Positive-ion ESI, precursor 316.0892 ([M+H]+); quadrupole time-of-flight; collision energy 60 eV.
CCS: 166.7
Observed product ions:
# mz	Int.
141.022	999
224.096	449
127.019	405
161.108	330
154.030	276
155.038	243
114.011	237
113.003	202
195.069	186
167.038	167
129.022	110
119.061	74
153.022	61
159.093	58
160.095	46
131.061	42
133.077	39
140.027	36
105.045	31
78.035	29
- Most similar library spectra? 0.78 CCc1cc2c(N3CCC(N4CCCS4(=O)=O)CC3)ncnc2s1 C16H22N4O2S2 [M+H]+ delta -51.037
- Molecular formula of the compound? C13H18ClN3O2S
- Assigned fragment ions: 224.096 C11H15ClN3+; 195.069 C10H12ClN2+; 155.038 C7H8ClN2+; 141.022 C6H6ClN2+; 114.011 C5H5ClN+
- Proposed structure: n1ccc(N2CCC(N3CCCS3(=O)=O)CC2)c(Cl)c1
